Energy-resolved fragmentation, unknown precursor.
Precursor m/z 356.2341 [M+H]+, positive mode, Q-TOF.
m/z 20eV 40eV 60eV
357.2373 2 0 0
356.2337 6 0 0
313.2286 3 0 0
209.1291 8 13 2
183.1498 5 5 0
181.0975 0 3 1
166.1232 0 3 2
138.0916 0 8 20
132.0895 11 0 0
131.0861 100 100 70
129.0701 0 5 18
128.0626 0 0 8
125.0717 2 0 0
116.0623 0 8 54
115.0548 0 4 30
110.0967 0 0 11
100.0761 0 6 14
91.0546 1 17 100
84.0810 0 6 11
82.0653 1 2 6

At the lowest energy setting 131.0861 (C10H11+) is the base peak; at the highest, 91.0546 (C7H7+) is.
What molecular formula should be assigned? C21H29N3O2
Candidate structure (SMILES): O=C(NCc1ccc(C2CC2)cc1)N1CCC(N2CCCCC2=O)CC1
